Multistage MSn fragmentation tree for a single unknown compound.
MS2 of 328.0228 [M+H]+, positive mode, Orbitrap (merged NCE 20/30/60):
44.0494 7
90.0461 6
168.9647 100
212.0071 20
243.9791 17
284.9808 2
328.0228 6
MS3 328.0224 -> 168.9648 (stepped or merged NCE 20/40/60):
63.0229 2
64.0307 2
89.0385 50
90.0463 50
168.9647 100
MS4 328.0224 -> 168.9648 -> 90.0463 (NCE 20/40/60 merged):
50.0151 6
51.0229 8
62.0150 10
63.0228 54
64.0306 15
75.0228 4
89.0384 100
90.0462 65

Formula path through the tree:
C11H15BrN5S+ -(C4H9N5S)-> C7H6Br+ -(Br)-> C7H6+
{"formula": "C11H14BrN5S", "smiles": "Cn1nnnc1SCCNCc1ccc(Br)cc1"}
